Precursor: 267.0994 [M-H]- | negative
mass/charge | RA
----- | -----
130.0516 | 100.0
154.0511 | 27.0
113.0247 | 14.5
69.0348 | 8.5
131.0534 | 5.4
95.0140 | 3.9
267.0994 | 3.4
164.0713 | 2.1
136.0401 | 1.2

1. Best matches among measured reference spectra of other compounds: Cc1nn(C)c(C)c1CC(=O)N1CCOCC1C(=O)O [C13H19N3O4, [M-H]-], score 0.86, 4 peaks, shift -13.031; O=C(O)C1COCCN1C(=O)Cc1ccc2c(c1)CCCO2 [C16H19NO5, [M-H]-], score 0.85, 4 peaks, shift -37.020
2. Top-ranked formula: C12H16N2O5
3. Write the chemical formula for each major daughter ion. 154.0511 C7H8NO3-; 130.0516 C5H8NO3-; 113.0247 C5H5O3-
4. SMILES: Cc1noc(C)c1CC(=O)N1CCOCC1C(=O)O
5. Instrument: Bruker timsTOF Pro 2
6. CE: stepped 20/40/60 eV
7. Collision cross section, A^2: 161.2
